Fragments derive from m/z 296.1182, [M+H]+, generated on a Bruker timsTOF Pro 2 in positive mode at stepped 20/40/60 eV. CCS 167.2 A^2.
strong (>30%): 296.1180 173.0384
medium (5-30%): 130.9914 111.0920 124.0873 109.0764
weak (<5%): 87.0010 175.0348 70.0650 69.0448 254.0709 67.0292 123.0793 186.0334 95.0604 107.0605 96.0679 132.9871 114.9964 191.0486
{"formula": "C12H17N5O2S", "smiles": "Cc1cc(C)nc(NS(=O)(=O)c2cn(C(C)C)cn2)n1", "name": "N-(4,6-dimethylpyrimidin-2-yl)-1-(propan-2-yl)-1H-imidazole-4-sulfonamide"}
